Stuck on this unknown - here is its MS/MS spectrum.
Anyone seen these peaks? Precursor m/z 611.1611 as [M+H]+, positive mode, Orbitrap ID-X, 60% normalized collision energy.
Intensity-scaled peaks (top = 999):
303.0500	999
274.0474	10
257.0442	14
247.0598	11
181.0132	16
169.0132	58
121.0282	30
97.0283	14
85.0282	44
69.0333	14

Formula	C27H30O16
Class	Phenylpropanoids and polyketides > Flavonoids
Smiles	CC1OC(Oc2cc(O)c3c(=O)c(O)c(-c4ccc(O)cc4)oc3c2O)C(O)C(OC2OC(CO)C(O)C(O)C2O)C1O
Name	Rhodiosin
Main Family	Crassulaceae
